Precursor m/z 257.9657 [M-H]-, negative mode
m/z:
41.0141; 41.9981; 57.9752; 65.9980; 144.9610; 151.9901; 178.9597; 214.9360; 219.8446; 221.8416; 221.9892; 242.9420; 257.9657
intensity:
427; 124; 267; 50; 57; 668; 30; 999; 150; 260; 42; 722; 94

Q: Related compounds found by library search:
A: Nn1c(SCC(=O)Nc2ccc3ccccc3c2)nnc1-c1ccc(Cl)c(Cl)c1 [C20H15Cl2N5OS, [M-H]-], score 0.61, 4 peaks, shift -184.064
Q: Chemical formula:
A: C9H7Cl2N3S
Q: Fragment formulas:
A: 242.9420 C8H3Cl2N3S-; 221.9892 C9H5ClN3S-; 144.9610 C6H3Cl2-
Q: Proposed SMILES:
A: CSc1n[nH]c(-c2ccc(Cl)cc2Cl)n1
Q: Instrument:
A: Orbitrap ID-X
Q: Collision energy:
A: NCE 45
